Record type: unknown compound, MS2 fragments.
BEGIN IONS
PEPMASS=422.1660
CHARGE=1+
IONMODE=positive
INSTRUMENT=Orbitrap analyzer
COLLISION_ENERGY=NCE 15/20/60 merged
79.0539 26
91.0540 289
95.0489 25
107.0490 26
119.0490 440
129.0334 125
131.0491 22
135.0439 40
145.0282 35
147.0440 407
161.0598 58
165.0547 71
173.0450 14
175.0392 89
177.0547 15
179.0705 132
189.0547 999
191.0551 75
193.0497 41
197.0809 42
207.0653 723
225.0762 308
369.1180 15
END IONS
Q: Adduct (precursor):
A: [M+NH4]+
Q: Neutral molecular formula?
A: C17H24O11
Q: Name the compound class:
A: Lipids and lipid-like molecules > Prenol lipids > Terpene glycosides
Q: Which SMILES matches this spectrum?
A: COC(=O)C1=COC(OC2OC(CO)C(O)C(O)C2O)C2C(CO)=CCC12O
Q: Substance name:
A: Theviridoside
Q: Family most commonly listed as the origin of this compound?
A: Apocynaceae
